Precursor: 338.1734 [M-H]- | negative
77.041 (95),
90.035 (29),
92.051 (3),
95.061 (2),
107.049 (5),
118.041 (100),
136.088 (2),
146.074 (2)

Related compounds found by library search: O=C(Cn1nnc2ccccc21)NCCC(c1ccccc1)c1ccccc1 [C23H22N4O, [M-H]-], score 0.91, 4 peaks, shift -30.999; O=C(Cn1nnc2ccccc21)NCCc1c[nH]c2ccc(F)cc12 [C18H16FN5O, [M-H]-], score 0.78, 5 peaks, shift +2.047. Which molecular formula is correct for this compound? C17H21N7O. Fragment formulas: 118.041 C6H4N3-. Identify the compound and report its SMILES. CC(NC(=O)Cn1nnc2ccccc21)c1nnc2n1CCCCC2. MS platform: Bruker timsTOF Pro 2. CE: 60 eV. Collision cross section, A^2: 178.5.
